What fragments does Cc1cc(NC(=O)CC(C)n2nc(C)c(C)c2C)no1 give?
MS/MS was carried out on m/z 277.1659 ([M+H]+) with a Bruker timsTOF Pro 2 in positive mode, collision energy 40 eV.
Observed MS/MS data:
strong (>30%): 99.055 [C4H7N2O+] 111.092 [C6H11N2+] 137.108 [C8H13N2+]
medium (5-30%): 69.034 [C4H5O+] 125.035 [C5H5N2O2+] 125.071 [C6H9N2O+] 149.071 [C8H9N2O+] 167.081 [C8H11N2O2+] 179.118 [C10H15N2O+]
weak (<5%): 70.065 [C4H8N+] 72.045 122.060
